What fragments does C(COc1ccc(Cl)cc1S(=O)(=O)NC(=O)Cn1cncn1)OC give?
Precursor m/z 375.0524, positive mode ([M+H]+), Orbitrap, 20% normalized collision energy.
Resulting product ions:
45.034; 6 / 59.049; 99 / 70.040; 7 / 154.989; 39 / 158.967; 20 / 170.967; 16 / 174.962; 34 / 216.972; 100 / 218.988; 31 / 234.983; 7 / 248.999; 73 / 375.053; 16
